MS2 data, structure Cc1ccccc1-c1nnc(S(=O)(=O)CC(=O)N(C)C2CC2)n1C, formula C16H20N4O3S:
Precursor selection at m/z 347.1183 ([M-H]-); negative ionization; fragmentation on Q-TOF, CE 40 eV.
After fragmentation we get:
90.001 21
110.061 13
172.086 6
173.058 9
174.022 13
184.087 55
186.091 10
188.082 61
201.114 4
212.083 20
214.062 25
229.085 25
236.051 52
276.045 100
278.062 5
347.118 11
Collision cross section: 184.0
